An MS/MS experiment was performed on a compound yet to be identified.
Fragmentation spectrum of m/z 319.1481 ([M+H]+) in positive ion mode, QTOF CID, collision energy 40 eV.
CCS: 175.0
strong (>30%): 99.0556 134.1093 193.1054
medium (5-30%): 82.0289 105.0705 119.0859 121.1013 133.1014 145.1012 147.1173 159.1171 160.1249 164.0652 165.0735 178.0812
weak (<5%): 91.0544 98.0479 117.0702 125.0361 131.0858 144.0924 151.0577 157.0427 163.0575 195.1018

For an [M+H]+ ion, the uncharged species has mass 319.1481 - 1.0073 = 318.1408 Da.
Even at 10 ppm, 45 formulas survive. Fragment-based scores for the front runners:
C14H23FN2O3S -1.6 ppm, 100%
C17H22N2O2S +2.0 ppm, 99%
C10H19FN8OS +6.8 ppm, 99%
C8H21F2N6O3P +8.6 ppm, 91%
C14H26N2O2S2 -8.6 ppm, 93%
Rather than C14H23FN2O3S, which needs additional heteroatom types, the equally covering C17H22N2O2S is selected (+2.0 ppm, RDBE 8).
Observed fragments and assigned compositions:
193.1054 C12H17S+, loss of C5H6N2O2
178.0812 C11H14S+, loss of C6H9N2O2
165.0735 C10H13S+, loss of C7H10N2O2
134.1093 C10H14+, loss of C7H9N2O2S
133.1014 C10H13+, loss of C7H10N2O2S
99.0556 C4H7N2O+, loss of C13H16OS
82.0289 C4H4NO+, loss of C13H19NOS
What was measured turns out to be c1(C)c(C)cc(C)c(C)c1SC(C)C(=O)Nc1cc(C)no1, i.e. C17H22N2O2S.
